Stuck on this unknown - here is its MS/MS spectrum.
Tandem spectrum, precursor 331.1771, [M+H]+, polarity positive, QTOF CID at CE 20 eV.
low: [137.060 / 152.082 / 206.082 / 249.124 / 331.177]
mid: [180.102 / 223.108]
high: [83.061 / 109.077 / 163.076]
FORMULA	C17H22N4O3
SMILES	COc1ccc2c(c1)OCC(NC(=O)NC(C)c1cnn(C)c1)C2
